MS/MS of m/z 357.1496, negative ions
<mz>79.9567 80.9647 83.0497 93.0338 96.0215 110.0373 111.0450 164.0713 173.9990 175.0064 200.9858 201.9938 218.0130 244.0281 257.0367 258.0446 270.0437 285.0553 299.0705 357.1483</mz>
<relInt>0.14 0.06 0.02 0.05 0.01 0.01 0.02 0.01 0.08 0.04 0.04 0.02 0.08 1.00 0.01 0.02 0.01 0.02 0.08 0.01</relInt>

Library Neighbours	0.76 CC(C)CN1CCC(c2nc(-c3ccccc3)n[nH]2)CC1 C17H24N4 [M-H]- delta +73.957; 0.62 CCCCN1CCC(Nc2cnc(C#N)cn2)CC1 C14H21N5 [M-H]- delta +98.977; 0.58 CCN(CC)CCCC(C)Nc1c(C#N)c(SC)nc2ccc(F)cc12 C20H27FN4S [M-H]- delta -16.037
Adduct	[M-H]-
Neutral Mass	358.1562
Candidate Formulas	C16H26N2O5S (+1.8 ppm), C13H24F2N2O7 (+4.8 ppm), C18H24F2O5 (-6.4 ppm), C11H24F2N6O3S (-8.3 ppm); 75 CHNOPSFCl formulas within 10 ppm
Formula	C16H26N2O5S
Fragments	299.0705 C12H15N2O5S-, 244.0281 C9H10NO5S-, 218.0130 C7H8NO5S-, 200.9858 C7H5O5S-, 175.0064 C6H7O4S-, 173.9990 C6H6O4S-, 93.0338 C6H5O-, 79.9567 O3S-
Rdbe	5
Groups	carboxylic acid, tertiary amine, sulfonamide, piperidine, furan
Smiles	CCCCN1CCC(NS(=O)(=O)c2c(C)oc(C)c2C(=O)O)CC1
Instrument	Bruker timsTOF Pro 2
Collision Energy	60 eV
Ccs	188.8
